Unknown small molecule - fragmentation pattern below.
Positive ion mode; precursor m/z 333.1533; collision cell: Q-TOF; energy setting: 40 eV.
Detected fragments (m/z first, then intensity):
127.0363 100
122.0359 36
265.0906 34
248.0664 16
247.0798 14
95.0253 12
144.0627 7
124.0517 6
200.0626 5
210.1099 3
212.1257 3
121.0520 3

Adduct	[M+H]+
Neutral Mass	332.1449
Precursor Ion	C17H19F2N4O+
Fragments	265.0906 C12H11F2N4O+; 127.0363 C7H5F2+; 122.0359 C5H4N3O+
Formula	C17H18F2N4O
Rdbe	10
Groups	amide; benzene ring; pyrimidine; aryl fluoride
Smiles	Nc1ncncc1C(=O)N(Cc1c(F)cccc1F)C1CCCC1
